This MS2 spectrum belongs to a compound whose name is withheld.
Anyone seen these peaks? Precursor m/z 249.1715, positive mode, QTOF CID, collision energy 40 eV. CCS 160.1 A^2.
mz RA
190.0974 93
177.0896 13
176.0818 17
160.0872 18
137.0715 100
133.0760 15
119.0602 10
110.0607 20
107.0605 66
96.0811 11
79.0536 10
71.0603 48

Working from [M+H]+: M = 249.1715 - 1.0073 = 248.1642 Da.
Mass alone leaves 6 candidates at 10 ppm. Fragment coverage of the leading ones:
C13H20N4O +2.1 ppm, 100%
C10H21FN4O2 -2.5 ppm, 43%
C11H25N2O2P -4.6 ppm, 14%
Result: C13H20N4O explains the most MS/MS signal at +2.1 ppm, RDBE 6.
Annotated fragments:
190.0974 C10H12N3O+, loss of C3H9N
177.0896 C9H11N3O+, loss of C4H10N
176.0818 C9H10N3O+, loss of C4H11N
160.0872 C9H10N3+, loss of C4H11NO
137.0715 C7H9N2O+, loss of C6H12N2
133.0760 C8H9N2+, loss of C5H12N2O
107.0605 C6H7N2+, loss of C7H14N2O
96.0811 C6H10N+, loss of C7H11N3O
79.0536 C6H7+, loss of C7H14N4O
Q: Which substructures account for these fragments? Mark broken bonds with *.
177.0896 *CN(C*)Cc1n[nH]c2c1COCC2
176.0818 *CN(C*)Cc1n[nH]c2c1COCC2
137.0715 *Cc1n[nH]c2c1COCC2
Everything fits rac-(1R,5S)-3-({1H,4H,6H,7H-pyrano[4,3-c]pyrazol-3-yl}methyl)-3-azabicyclo[3.2.0]heptan-1-amine, C13H20N4O, SMILES NC12CCC1CN(Cc1n[nH]c3c1COCC3)C2.
